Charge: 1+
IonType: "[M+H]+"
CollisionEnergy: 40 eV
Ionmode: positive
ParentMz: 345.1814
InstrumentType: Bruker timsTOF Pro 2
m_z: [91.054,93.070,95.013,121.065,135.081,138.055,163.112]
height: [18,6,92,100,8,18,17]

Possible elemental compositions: C19H24N2O4 (+1.5 ppm), C11H28N4O6S (+3.4 ppm), C18H27F2O2P (+7.1 ppm); 52 CHNOPSFCl formulas within 10 ppm. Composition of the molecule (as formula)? C19H24N2O4. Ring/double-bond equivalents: 9. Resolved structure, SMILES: CC(NC(=O)c1ccoc1)C(=O)NCC(C)(C)c1ccccc1OC. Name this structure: 2-[(furan-3-yl)formamido]-N-[2-(2-methoxyphenyl)-2-methylpropyl]propanamide.
